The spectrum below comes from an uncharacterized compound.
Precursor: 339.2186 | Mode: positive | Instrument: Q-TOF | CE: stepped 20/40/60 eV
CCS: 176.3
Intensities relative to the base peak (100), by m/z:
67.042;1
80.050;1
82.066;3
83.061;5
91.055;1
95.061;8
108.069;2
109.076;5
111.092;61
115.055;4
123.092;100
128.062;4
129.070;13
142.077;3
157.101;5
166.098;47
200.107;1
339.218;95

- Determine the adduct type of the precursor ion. [M+H]+
- Determine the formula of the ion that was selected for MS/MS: C20H27N4O+
- Major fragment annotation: 166.098 C8H12N3O+, 129.070 C10H9+, 123.092 C7H11N2+, 111.092 C6H11N2+, 95.061 C5H7N2+
- Can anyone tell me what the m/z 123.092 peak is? C7H11N2+
- Proposed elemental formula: C20H26N4O
- Unsaturation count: 10
- SMILES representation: CCc1nn(C)cc1CNC(=O)NCC1CC12CCc1ccccc12
